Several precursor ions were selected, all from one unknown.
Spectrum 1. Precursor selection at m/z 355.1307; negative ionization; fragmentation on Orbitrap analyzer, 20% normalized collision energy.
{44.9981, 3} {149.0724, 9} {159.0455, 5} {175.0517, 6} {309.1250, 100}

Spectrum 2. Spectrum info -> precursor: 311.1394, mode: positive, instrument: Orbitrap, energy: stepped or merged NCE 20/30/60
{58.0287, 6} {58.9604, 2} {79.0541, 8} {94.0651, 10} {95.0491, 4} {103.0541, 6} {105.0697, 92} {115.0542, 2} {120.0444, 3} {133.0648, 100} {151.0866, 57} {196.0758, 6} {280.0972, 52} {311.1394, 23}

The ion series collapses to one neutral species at 310.1325 from 355.1307 as [M+HCOO]-, 310.1321 from 311.1394 as [M+H]+.
{"formula": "C18H18N2O3", "fragments": "from the [M+HCOO]- precursor, 309.1250 C18H17N2O3-; 175.0517 C9H7N2O2-; 159.0455 C10H7O2-; 149.0724 C8H9N2O-", "smiles": "CNC(=O)c1cccc(NC(=O)C2CCOc3ccccc32)c1"}
